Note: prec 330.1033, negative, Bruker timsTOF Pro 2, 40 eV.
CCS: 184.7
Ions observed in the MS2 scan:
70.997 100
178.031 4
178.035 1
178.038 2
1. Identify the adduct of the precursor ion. [M-H]-
2. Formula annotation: C15H17N5O2S
3. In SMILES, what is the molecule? N(Cc1nncn1CC)C(=O)c1sc(-c2ccc(C)o2)nc1C
